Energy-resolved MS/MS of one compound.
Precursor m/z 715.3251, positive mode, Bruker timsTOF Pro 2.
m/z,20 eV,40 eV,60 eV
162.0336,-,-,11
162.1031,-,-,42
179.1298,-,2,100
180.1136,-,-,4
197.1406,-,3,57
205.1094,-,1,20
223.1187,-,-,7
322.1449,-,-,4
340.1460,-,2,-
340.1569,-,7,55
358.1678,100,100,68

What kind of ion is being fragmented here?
[2M+H]+
Product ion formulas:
358.1678 C18H21FN5O2+; 340.1569 C18H19FN5O+; 162.1031 C9H12N3+
Which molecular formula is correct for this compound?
C18H20FN5O2
Top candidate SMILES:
Cn1cnnc1C1CC(O)C(CNC(=O)c2cc3cc(F)ccc3[nH]2)C1
